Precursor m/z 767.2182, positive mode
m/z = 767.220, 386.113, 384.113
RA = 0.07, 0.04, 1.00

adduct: [2M+H]+
formula: C18H17N5O3S
instrument: Bruker timsTOF Pro 2
collision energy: 20 eV
ccs: 267.9
